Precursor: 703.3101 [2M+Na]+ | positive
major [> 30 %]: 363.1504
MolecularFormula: C17H22F2N2O3
IHD? 7
Which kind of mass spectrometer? Bruker timsTOF Pro 2
CE: 60 eV
CCS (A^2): 249.2
